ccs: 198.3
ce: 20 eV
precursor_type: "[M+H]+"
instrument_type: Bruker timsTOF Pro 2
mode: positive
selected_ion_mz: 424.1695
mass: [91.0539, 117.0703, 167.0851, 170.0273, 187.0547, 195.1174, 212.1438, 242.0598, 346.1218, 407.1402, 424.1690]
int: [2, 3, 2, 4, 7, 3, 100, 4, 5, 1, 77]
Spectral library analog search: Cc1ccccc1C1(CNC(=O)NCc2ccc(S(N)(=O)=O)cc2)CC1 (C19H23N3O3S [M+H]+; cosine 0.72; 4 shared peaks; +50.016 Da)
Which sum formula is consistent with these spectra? C23H25N3O3S
Exercise: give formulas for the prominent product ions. 346.1218 C17H20N3O3S+, 212.1438 C15H18N+, 170.0273 C7H8NO2S+
What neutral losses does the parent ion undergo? C6H6 (benzene) to 346.1218
Best-matching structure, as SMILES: NS(=O)(=O)c1cccc(CNC(=O)NCCC(c2ccccc2)c2ccccc2)c1
Assigned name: 1-(3,3-diphenylpropyl)-3-[(3-sulfamoylphenyl)methyl]urea
